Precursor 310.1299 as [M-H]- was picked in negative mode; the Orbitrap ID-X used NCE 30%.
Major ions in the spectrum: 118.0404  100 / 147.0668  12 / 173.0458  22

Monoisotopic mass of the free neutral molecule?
311.1382
Which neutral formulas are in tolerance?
C13H23F2NO3S (+1.6 ppm), C16H17N5O2 (-3.4 ppm), C9H22N5O5P (+4.2 ppm); 14 CHNOPSFCl formulas within 5 ppm
From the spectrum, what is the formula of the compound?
C16H17N5O2
Main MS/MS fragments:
173.0458 C8H5N4O-; 147.0668 C7H7N4-; 118.0404 C6H4N3-
Can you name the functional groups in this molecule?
methoxy; urea; benzene ring; pyridine
Suggested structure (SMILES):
COc1ccc(CNC(=O)NCc2nnc3ccccn23)cc1
